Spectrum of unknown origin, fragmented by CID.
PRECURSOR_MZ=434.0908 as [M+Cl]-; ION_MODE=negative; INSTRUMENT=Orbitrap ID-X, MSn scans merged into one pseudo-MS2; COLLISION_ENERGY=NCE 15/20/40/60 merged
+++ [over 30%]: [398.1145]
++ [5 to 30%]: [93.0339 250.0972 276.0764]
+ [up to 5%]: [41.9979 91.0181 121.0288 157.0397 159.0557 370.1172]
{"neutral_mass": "399.1219", "precursor_ion": "C23H17ClN3O4-", "fragments": "398.1145 C23H16N3O4-, 159.0557 C9H7N2O-, 93.0339 C6H5O-", "neutral_losses": "ClH (hydrogen chloride) to 398.1145", "formula": "C23H17N3O4", "rdbe": "17", "groups": "amide; benzene ring; pyrimidine", "smiles": "Cc1nc2ccccc2c(=O)n1-c1cccc(NC(=O)c2ccc3c(c2)OCO3)c1"}
